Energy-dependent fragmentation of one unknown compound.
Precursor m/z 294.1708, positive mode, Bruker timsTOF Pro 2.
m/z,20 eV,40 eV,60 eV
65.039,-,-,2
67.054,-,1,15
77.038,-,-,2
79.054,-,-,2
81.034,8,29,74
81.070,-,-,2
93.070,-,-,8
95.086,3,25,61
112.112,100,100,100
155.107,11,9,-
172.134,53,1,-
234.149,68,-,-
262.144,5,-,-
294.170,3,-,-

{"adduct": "[M+H]+", "fragments": "234.149 C14H20NO2+; 172.134 C9H18NO2+; 155.107 C9H15O2+; 112.112 C7H14N+; 95.086 C7H11+; 81.034 C5H5O+; 67.054 C5H7+", "formula": "C16H23NO4", "smiles": "O(C)C(=O)C1(NC(=O)CCc2ccco2)CCCCCC1"}
